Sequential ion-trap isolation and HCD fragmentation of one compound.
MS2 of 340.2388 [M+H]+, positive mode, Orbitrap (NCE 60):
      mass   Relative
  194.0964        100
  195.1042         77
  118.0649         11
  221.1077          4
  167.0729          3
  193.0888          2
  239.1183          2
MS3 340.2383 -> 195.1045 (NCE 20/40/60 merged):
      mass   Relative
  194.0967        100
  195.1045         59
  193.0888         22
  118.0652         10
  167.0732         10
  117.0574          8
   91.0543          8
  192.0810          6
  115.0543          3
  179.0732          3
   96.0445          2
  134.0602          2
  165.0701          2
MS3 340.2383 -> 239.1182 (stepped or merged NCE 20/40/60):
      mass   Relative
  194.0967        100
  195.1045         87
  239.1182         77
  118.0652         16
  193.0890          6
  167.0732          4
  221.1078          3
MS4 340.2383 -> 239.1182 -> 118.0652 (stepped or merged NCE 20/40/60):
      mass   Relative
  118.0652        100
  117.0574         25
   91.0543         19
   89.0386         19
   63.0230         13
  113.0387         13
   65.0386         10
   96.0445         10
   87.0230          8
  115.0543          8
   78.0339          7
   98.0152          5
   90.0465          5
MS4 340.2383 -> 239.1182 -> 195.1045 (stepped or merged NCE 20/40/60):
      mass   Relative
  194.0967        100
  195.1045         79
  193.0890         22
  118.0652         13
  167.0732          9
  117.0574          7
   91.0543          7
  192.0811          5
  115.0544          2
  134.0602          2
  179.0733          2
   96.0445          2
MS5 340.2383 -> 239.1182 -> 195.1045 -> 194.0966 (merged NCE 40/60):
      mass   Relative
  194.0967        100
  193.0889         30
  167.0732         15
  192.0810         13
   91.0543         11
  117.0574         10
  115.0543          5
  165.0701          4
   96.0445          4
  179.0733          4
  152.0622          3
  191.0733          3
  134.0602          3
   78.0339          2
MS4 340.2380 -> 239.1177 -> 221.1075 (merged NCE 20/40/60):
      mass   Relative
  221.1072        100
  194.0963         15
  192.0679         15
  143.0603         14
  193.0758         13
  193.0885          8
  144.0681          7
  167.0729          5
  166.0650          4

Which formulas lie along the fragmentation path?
C21H30N3O+ -(C7H17N2O)-> C14H13N+
C21H30N3O+ -(C6H15N)-> C15H15N2O+ -(C7H7NO)-> C8H8N+
C21H30N3O+ -(C6H15N)-> C15H15N2O+ -(CH2NO)-> C14H13N+ -(H)-> C14H12N+
C21H30N3O+ -(C6H15N)-> C15H15N2O+ -(H2O)-> C15H13N2+
Question: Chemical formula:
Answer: C21H29N3O
Question: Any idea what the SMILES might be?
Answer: CC(C)N(CCC(C(N)=O)(c1ccccc1)c1ccccn1)C(C)C
Question: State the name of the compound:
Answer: disopyramide
